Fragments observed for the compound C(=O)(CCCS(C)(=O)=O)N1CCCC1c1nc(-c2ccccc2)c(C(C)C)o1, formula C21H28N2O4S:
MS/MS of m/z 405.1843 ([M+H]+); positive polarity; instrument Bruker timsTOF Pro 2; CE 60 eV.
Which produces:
STRONG: 240.1392 [C16H18NO+] / 160.1129 [C11H14N+] / 143.0864 / 128.0630 | MEDIUM: 225.1147 / 224.1077 [C15H14NO+] / 212.1438 [C15H18N+] / 197.1199 / 196.1130 [C14H14N+] / 188.1078 [C12H14NO+] / 184.1136 [C13H14N+] / 182.0970 [C13H12N+] / 170.0975 [C12H12N+] / 131.0865 / 127.0552 / 121.0328 [C4H9O2S+] / 104.0504 [C7H6N+] / 91.0552 / 81.0347 [C5H5O+] / 70.0668 [C4H8N+]
Collision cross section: 192.2
